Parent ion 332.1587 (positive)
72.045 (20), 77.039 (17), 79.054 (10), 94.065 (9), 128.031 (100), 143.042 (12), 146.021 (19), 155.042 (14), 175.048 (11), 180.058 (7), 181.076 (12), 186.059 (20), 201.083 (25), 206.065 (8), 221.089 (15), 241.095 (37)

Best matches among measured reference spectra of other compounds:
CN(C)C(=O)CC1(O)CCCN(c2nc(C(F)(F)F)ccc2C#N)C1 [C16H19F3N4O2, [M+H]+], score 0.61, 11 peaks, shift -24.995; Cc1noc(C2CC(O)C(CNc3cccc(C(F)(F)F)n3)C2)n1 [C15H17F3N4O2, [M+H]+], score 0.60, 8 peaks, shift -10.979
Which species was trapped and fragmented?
[M+H]+
Candidate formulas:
C17H24ClF2NO (-0.1 ppm), C15H20F3N3O2 (+2.0 ppm), C10H21N9O2S (-7.5 ppm), C11H27Cl2N5O2 (-8.3 ppm); 43 CHNOPSFCl formulas within 10 ppm
Formula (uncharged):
C15H20F3N3O2
What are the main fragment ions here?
241.095 C12H12F3N2+; 128.031 C6H4F2N+; 72.045 C3H6NO+
Propose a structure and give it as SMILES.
c1ccnc(N2CCCC(O)(CC(=O)N(C)C)C2)c1C(F)(F)F
Instrument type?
Bruker timsTOF Pro 2
CE:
60 eV
Collision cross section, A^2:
165.6
